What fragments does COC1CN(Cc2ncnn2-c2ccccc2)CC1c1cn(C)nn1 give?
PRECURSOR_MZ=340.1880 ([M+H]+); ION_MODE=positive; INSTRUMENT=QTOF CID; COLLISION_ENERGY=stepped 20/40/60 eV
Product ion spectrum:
94.0654=65 "C6H8N+",
107.0626=42 "C6H7N2+",
109.0770=26,
111.0685=25 "C4H7N4+",
122.0842=26 "C7H10N2+",
124.0760=22,
126.0918=99,
135.0924=340,
137.0717=25 "C7H9N2O+",
152.0936=26,
195.1249=1000 "C9H15N4O+",
340.1892=340 "C17H22N7O+"
Ion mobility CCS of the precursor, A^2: 181.2
